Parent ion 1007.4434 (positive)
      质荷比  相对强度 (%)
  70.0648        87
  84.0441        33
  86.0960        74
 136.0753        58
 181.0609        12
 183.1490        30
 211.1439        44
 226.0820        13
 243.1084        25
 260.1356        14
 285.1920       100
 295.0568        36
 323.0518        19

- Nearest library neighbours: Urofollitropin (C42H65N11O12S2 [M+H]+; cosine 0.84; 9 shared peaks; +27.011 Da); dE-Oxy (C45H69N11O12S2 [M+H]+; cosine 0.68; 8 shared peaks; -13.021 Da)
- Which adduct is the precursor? [M+H]+
- What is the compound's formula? C43H66N12O12S2
- Which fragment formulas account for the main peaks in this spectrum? 285.1920 C13H25N4O3+; 136.0753 C8H10NO+; 86.0960 C5H12N+; 70.0648 C4H8N+
- Peaks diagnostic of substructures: 136.0753 = tyrosine immonium; 86.0960 = leucine/isoleucine immonium; 70.0648 = pyrrolinium (proline/pyrrolidine immonium)
- Chemical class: Organic acids and derivatives > Carboxylic acids and derivatives > Amino acids, peptides, and analogues
- Library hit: oxystin
- SMILES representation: CCC(C)C1NC(=O)C(Cc2ccc(O)cc2)NC(=O)C(N)CSSCC(C(=O)N2CCCC2C(=O)NC(CC(C)C)C(=O)NCC(N)=O)NC(=O)C(CC(N)=O)NC(=O)C(CCC(N)=O)NC1=O
- Instrument: Orbitrap ID-X
- Energy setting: NCE 20/30/60 merged
